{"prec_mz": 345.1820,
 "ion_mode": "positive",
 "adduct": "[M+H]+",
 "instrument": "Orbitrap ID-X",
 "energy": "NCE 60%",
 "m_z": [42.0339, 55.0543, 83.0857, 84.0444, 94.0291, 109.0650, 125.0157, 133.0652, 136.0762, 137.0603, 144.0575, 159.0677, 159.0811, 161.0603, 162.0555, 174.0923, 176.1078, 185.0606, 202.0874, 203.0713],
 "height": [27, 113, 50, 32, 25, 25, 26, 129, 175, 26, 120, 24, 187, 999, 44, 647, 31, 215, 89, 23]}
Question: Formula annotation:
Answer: C19H24N2O4
Question: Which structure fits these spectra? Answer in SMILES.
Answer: C1CC(C)C(OC(=O)C2=C(C)NC(=O)NC2c2ccc(OC)cc2)C1
Question: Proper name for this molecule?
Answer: 2-methylcyclopentyl 4-(4-methoxyphenyl)-6-methyl-2-oxo-1,2,3,4-tetrahydropyrimidine-5-carboxylate
